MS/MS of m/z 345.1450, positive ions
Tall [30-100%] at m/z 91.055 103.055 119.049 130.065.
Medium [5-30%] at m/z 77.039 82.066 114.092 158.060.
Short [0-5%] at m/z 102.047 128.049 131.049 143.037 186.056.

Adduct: [M+H]+
Neutral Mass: 344.1372
Candidate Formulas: C18H20N2O5 (+1.5 ppm), C15H27ClF2O2S (-3.2 ppm), C13H21ClN6O3 (+3.9 ppm), C11H25FN4O3S2 (+7.3 ppm), C12H25ClN2O7 (+7.8 ppm); 73 CHNOPSFCl formulas within 10 ppm
Formula: C18H20N2O5
Fragments: 186.056 C11H8NO2+, 158.060 C10H8NO+, 130.065 C9H8N+, 114.092 C6H12NO+, 91.055 C7H7+, 82.066 C5H8N+, 77.039 C6H5+
Rdbe: 10
Smiles: COCC1(C(=O)O)CCCN1C(=O)c1ncoc1-c1ccc(C)cc1
Instrument: Bruker timsTOF Pro 2
Collision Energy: 60 eV
Ccs: 177.6
